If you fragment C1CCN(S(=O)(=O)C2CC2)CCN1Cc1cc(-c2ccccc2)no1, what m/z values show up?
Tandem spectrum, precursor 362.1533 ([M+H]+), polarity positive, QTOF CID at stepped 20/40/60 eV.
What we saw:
**dominant, over 30%** 362.154; 217.102
**intermediate, 5 to 30%** 112.100; 174.059; 111.092; 158.061; 82.066
**minor, up to 5%** 130.066; 162.059; 104.050; 97.077
CCS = 187.1
